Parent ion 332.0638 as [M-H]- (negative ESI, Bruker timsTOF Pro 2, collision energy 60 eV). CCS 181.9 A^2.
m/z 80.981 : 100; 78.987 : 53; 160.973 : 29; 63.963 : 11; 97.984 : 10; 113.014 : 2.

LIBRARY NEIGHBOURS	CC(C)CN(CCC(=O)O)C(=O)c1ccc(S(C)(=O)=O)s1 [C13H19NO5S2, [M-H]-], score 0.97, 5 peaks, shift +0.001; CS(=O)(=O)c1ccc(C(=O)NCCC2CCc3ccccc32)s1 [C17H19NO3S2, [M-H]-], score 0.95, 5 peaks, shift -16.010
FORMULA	C13H19NO5S2
PRECURSOR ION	C13H18NO5S2-
FRAGMENTS	160.973 C5H5O2S2-, 80.981 C4HS-, 78.987 CH3O2S-, 63.963 O2S-
SMILES	C(C(C)C)C(CNC(=O)c1ccc(S(C)(=O)=O)s1)C(=O)O
